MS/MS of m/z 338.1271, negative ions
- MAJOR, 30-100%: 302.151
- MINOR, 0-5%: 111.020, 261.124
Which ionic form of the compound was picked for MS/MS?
[M+Cl]-
Determine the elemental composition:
C16H21N3O3
Can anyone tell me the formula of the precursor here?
C16H21ClN3O3-
What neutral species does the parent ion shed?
ClH (hydrogen chloride) to 302.151
Which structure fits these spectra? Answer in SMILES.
Cc1nonc1NC(=O)C(C)Oc1ccc(C(C)(C)C)cc1
Assigned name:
2-(4-tert-butylphenoxy)-N-(4-methyl-1,2,5-oxadiazol-3-yl)propanamide
Instrument:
Orbitrap ID-X
Which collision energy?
15% (normalized)
